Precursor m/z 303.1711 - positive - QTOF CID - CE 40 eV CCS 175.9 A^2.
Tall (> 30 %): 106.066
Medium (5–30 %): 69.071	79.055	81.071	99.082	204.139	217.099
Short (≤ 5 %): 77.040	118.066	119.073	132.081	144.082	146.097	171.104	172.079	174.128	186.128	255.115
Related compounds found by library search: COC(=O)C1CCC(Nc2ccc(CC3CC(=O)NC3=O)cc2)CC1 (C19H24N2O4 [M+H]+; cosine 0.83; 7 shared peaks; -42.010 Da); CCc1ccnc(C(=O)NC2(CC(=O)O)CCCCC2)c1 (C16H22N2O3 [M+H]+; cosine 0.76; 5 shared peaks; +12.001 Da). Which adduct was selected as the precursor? [M+H]+. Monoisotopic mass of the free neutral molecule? 302.1630. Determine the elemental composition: C17H22N2O3. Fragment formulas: 106.066 C7H8N+, 81.071 C6H9+, 79.055 C6H7+. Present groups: imide; aniline nitrogen; benzene ring. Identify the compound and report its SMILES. C1(Cc2ccc(NC3CCOCC3C)cc2)CC(=O)NC1=O.
